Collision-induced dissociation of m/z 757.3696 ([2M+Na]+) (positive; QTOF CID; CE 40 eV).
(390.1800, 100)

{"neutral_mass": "367.1896", "formula": "C21H25N3O3", "fragments": "390.1800 C21H25N3NaO3+"}
